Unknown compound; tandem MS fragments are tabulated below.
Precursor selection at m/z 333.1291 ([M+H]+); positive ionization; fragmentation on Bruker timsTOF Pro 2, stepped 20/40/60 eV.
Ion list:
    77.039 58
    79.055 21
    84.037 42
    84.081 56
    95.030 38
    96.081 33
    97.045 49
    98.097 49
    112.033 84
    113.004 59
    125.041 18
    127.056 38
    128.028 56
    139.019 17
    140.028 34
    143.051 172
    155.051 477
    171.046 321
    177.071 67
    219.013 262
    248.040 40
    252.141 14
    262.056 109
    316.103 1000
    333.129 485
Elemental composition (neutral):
C14H21FN2O4S
Report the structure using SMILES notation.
COc1cc(F)c(S(=O)(=O)N2CCCCC2CN)cc1OC
